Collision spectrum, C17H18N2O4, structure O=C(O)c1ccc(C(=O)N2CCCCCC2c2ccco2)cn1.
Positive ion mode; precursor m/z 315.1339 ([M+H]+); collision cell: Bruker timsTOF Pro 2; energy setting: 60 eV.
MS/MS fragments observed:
productMz=77.039; y=29
productMz=78.034; y=27
productMz=79.054; y=22
productMz=81.034; y=100
productMz=89.039; y=41
productMz=91.055; y=31
productMz=103.054; y=15
productMz=116.050; y=81
productMz=118.066; y=13
productMz=130.065; y=38
productMz=144.082; y=13
productMz=154.065; y=14
productMz=156.080; y=14
productMz=158.061; y=14
productMz=164.108; y=17
productMz=197.071; y=17
